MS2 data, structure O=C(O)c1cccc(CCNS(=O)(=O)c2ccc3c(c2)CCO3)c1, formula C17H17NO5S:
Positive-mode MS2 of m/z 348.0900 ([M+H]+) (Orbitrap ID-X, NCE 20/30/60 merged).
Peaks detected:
strong (>30%): 148.076 [C9H10NO+] 91.054 [C7H7+] 180.996 [C8H5O3S+] 183.011 [C8H7O3S+] 135.044 [C8H7O2+] 348.090 [C17H18NO5S+]
medium (5-30%): 137.059 [C8H9O2+] 133.065 [C9H9O+] 131.049 [C9H7O+] 120.081 [C8H10N+]
